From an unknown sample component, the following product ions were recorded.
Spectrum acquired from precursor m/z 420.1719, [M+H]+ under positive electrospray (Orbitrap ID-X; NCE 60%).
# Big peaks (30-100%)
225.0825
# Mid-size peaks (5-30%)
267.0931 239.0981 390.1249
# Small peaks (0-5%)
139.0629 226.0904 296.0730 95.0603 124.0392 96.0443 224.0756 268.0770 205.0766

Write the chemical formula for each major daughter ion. 267.0931 C16H12FN2O+; 239.0981 C15H12FN2+; 225.0825 C14H10FN2+. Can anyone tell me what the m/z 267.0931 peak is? C16H12FN2O+. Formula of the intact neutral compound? C24H22FN3O3. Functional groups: amide; methoxy; benzene ring; pyridine; imidazole; aryl fluoride. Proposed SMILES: C(=O)(CCc1c(-c2ccc(F)cc2)nc2ccccn12)Nc1cc(OC)ccc1OC.
